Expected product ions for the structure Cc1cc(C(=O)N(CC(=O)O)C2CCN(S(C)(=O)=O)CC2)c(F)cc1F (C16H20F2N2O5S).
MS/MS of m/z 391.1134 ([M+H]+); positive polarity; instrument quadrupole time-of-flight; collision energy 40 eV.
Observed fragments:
{"mz": [84.081, 108.012, 127.036, 155.031, 162.059], "ab": [6, 3, 8, 100, 6]}
